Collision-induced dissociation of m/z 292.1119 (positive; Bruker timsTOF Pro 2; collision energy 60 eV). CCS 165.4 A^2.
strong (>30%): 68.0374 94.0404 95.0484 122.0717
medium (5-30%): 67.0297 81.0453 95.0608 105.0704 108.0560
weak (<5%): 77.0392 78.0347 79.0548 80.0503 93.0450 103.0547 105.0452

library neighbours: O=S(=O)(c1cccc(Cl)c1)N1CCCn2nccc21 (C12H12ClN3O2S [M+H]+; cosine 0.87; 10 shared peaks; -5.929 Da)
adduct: [M+H]+
formula: C14H17N3O2S
precursor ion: C14H18N3O2S+
diagnostic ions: 77.0392 = phenyl
smiles: Cc1ccc(S(=O)(=O)N2CCCn3nccc32)c(C)c1
name: 4-(2,4-dimethylbenzenesulfonyl)-4H,5H,6H,7H-pyrazolo[1,5-a]pyrimidine
